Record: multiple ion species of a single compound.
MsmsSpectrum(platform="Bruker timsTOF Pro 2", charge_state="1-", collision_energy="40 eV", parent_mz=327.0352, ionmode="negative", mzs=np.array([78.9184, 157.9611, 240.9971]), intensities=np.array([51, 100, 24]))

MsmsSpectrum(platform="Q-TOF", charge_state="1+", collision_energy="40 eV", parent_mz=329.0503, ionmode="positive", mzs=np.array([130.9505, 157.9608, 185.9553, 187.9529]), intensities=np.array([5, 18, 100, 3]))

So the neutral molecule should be 328.0425 from 327.0352 as [M-H]-, 328.0430 from 329.0503 as [M+H]+.
FORMULA	C13H17BrN2O3
FRAGMENTS	from the [M+H]+ precursor, 185.9553 C6H5BrNO+, 157.9608 C5H5BrN+
SMILES	CC(CN(C(=O)c1cc(Br)cn1C)C1CC1)C(=O)O
